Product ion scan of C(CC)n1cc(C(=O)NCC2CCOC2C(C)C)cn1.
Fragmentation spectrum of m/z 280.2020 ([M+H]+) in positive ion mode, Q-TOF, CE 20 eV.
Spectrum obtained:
<peaks>
MZ=95.024, intensity=5, id=C4H3N2O+
MZ=109.102, intensity=5, id=C8H13+
MZ=126.128, intensity=7, id=C8H16N+
MZ=137.072, intensity=100, id=C7H9N2O+
MZ=154.098, intensity=13, id=C7H12N3O+
MZ=280.202, intensity=26, id=C15H26N3O2+
</peaks>
